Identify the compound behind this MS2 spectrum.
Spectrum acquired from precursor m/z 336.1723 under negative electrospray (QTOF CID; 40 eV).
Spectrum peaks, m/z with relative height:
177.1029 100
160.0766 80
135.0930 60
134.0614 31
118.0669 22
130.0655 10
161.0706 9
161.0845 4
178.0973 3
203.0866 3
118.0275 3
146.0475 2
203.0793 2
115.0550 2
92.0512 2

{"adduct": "[M-H]-", "formula": "C20H23N3O2", "smiles": "CC(=O)Nc1cccc(C(C)NC(=O)NC2CCc3ccccc32)c1"}
